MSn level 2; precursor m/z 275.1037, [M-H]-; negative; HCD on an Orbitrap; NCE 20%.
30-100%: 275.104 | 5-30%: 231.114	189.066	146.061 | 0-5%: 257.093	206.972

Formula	C14H16N2O4
Smiles	O=C1CCc2cc(C(=O)NCCCC(=O)O)ccc2N1
